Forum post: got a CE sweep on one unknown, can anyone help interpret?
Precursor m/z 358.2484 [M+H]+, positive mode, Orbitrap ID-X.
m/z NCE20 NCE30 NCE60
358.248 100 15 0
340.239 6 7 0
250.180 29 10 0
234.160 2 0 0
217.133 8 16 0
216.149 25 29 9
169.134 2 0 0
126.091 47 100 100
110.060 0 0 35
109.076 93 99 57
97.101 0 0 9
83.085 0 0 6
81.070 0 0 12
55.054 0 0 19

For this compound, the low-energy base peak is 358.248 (C21H32N3O2+) and the high-energy base peak is 126.091 (C7H12NO+).
fragments: 250.180 C15H24NO2+; 217.133 C13H17N2O+; 216.149 C13H18N3+; 126.091 C7H12NO+; 110.060 C6H8NO+; 109.076 C6H9N2+; 81.070 C6H9+; 55.054 C4H7+
formula: C21H31N3O2
smiles: O=C(CC1CCCCC1)NC1CCC(C(=O)NCc2ccccn2)CC1
